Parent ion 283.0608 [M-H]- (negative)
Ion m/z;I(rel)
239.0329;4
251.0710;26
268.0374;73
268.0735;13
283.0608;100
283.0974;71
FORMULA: C16H12O5
FRAGMENTS: 268.0374 C15H8O5-; 251.0710 C16H11O3-
INSTRUMENT: Orbitrap ID-X
COLLISION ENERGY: NCE 20
